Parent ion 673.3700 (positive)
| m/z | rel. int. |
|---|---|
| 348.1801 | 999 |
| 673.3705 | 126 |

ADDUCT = [2M+Na]+
NEUTRAL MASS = 325.1903
FORMULA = C18H23N5O
RDBE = 10
INSTRUMENT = Bruker timsTOF Pro 2
COLLISION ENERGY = 20/40/60 eV combined
CCS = 247.1
